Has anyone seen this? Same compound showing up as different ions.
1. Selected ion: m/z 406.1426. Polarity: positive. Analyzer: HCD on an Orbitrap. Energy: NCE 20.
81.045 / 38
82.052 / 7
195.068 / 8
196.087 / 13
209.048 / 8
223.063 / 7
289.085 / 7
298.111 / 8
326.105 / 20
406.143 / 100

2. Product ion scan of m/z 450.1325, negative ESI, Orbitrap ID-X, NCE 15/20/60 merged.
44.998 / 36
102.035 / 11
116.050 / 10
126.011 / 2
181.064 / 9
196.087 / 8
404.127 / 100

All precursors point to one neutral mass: 405.1353 from 406.1426 as [M+H]+; 405.1343 from 450.1325 as [M+HCOO]-.
Which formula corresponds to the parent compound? C22H20ClN5O
Identify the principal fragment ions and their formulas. from the [M+HCOO]- precursor, 404.127 C22H19ClN5O-, 196.087 C12H10N3-, 116.050 C8H6N-, 102.035 C7H4N-
Which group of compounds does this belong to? Piperazines
Identify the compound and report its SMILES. N#Cc1ccc(Cn2cncc2CN2CCN(c3cccc(Cl)c3)C(=O)C2)cc1
